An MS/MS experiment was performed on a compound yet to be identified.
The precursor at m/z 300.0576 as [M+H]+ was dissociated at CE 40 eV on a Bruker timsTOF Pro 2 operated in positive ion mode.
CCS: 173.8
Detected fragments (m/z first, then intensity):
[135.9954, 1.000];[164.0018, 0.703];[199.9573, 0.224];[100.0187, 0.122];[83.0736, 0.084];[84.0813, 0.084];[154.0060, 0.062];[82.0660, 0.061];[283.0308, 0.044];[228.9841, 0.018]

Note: [M+H]+ assumed; M = 300.0576 - 1.0073 = 299.0503 Da.
There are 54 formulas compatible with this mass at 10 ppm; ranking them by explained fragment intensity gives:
C10H13N5O2S2 -2.5 ppm, 100%
C12H14ClN3O2S +2.7 ppm, 100%
C11H14N3O3PS +3.3 ppm, 100%
Fragment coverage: C12H14ClN3O2S equals C10H13N5O2S2. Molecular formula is C12H14ClN3O2S (+2.7 ppm, RDBE 7).
Working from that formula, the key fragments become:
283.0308 C12H12ClN2O2S+, loss of ammonia (H3N)
199.9573 C7H3ClNO2S+, loss of C5H12N2
135.9954 C7H3ClN+, loss of C5H12N2O2S
100.0187 C7H2N+, loss of C5H13ClN2O2S
84.0813 C5H10N+, loss of C7H5ClN2O2S
83.0736 C5H9N+, loss of C7H6ClN2O2S
82.0660 C5H8N+, loss of C7H7ClN2O2S
Substructure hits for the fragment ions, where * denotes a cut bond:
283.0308 *CC1CCCN1S(=O)(=O)c1ccc(C#N)c(Cl)c1
199.9573 *S(=O)(=O)c1ccc(C#N)c(Cl)c1
135.9954 *c1ccc(C#N)c(Cl)c1
100.0187 *c1ccc(C#N)c(*)c1
Record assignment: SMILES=C1CCN(S(=O)(=O)c2ccc(C#N)c(Cl)c2)C1CN; formula=C12H14ClN3O2S
